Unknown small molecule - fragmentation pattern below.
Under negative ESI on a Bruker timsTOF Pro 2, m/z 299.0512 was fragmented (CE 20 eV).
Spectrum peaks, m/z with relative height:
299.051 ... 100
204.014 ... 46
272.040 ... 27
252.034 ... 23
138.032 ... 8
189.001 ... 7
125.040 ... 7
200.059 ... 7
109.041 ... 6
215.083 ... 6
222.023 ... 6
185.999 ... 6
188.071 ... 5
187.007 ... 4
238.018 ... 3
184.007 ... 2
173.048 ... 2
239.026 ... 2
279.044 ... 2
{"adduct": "[M-H]-", "formula": "C12H13FN2O4S", "smiles": "o1nc(C)c(C)c1NS(=O)(=O)c1ccc(OC)cc1F", "name": "N-(3,4-dimethyl-1,2-oxazol-5-yl)-2-fluoro-4-methoxybenzene-1-sulfonamide"}
